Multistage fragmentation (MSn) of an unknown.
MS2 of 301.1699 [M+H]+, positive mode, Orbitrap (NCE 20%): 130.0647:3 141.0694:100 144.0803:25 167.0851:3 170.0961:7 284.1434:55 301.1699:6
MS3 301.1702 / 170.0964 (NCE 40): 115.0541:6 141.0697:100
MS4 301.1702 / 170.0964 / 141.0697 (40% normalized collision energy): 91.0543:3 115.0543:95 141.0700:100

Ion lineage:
C21H21N2+, minus C9H9N gives C12H12N+, minus CH3N gives C11H9+
- State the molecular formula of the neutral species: C21H20N2
- Is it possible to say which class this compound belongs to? Benzenoids / Naphthalenes
- Structure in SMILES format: c1ccc2c(CNCCc3c[nH]c4ccccc34)cccc2c1
